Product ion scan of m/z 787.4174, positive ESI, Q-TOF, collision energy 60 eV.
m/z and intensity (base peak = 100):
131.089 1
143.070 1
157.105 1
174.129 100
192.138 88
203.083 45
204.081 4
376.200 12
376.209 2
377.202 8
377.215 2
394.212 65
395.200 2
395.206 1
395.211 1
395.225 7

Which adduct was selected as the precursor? [2M+H]+
Mass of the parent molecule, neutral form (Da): 393.2052
What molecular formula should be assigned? C23H27N3O3
What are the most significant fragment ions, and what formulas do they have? 394.212 C23H28N3O3+, 203.083 C11H11N2O2+, 192.138 C12H18NO+, 174.129 C12H16N+
What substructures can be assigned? amide, alcohol, benzene ring, piperidine, imidazole
Enter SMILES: O=C(CCCc1ccc2[nH]c(=O)[nH]c2c1)N1CCCC(CO)(c2ccccc2)C1
Compound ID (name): 5-{4-[3-(hydroxymethyl)-3-phenylpiperidin-1-yl]-4-oxobutyl}-2,3-dihydro-1H-1,3-benzodiazol-2-one
